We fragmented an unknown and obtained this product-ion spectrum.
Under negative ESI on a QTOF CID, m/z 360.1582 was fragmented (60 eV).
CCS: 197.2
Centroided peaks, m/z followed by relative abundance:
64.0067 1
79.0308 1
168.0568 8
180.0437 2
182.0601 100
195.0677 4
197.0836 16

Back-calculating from [M-H]-, 360.1582 + 1.0073 yields a neutral mass of 361.1655 Da.
Of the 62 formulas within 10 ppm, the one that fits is C19H19N7O (+1.0 ppm, RDBE 14).
With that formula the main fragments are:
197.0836 C11H9N4-, loss of C8H9N3O
195.0677 C11H7N4-, loss of C8H11N3O
168.0568 C10H6N3-, loss of C9H12N4O
Final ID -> Cn1cncc1C1CC1C(=O)Nc1n[nH]c2c1c(-c1ccccc1)nn2C | C19H19N7O
